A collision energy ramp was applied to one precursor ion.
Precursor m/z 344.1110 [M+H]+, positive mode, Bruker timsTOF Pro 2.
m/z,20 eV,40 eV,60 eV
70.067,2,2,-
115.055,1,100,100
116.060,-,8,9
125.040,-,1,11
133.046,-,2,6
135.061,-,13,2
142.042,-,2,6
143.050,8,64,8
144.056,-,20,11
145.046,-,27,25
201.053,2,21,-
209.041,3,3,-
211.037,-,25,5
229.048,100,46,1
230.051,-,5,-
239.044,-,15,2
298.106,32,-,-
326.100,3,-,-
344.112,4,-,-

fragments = 298.106 C15H15F3NO2+, 229.048 C11H8F3O2+, 211.037 C11H6F3O+, 201.053 C10H8F3O+, 145.046 C7H7F2O+, 125.040 C7H6FO+
formula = C16H16F3NO4
name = 1-{2-[2-(trifluoromethoxy)phenyl]cyclopropaneamido}cyclobutane-1-carboxylic acid
smiles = O=C(NC1(C(=O)O)CCC1)C1CC1c1ccccc1OC(F)(F)F
